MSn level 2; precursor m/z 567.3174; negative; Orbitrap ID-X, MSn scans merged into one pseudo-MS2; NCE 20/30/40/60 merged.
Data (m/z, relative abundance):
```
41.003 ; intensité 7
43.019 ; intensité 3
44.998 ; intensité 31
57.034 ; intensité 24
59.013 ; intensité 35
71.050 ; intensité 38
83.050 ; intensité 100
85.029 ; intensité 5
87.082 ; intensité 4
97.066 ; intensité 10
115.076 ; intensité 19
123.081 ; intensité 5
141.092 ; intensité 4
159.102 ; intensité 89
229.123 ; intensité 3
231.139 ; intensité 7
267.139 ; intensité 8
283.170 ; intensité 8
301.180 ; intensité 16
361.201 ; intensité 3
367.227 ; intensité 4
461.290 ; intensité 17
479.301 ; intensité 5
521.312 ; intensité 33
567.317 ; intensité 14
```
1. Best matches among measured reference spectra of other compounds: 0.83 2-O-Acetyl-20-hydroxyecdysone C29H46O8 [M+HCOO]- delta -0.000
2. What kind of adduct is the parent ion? [M+HCOO]-
3. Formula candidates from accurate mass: C29H46O8 (-0.1 ppm), C33H44ClFN2 (+2.9 ppm), C26H46N6OS2 (+3.3 ppm), C27H45F3O6 (+4.5 ppm); 70 CHNOPSFCl formulas within 5 ppm
4. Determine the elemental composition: C29H46O8
5. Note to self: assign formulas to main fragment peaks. 159.102 C8H15O3-; 83.050 C5H7O-; 71.050 C4H7O-
6. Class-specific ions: 59.013 = acetate or sugar cross-ring ion
7. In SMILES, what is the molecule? CC(=O)OC1CC2C(=O)C=C3C(CCC4(C)C(C(C)(O)C(O)CCC(C)(C)O)CCC34O)C2(C)CC1O
8. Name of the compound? 3-O-Acetyl-20-hydroxyecdysone
9. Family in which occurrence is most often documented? Asteraceae
